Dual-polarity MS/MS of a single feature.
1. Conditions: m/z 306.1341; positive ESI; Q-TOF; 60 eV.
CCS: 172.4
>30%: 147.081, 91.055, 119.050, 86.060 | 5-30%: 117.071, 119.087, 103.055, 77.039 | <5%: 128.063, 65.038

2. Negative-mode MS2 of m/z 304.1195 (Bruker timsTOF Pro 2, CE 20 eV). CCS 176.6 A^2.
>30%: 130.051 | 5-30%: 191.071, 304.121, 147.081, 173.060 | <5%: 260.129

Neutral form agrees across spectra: 305.1268 from 306.1341 as [M+H]+; 305.1268 from 304.1195 as [M-H]-.
Question: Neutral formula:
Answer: C16H19NO5
Question: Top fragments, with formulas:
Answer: from the [M+H]+ precursor, 147.081 C10H11O+, 119.050 C8H7O+, 117.071 C9H9+, 91.055 C7H7+, 86.060 C4H8NO+
Question: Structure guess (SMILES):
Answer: O=C(O)C1COCCN1C(=O)Cc1ccc2c(c1)CCCO2
